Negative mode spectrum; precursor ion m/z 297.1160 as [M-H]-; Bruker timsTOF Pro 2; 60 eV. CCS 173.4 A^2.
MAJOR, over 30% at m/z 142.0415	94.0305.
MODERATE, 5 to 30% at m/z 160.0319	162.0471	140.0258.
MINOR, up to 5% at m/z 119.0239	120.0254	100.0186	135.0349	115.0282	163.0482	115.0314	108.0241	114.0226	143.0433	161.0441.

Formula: C16H15FN4O. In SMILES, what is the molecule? C(Nc1ncnc2c(F)cccc12)c1cccnc1OCC.
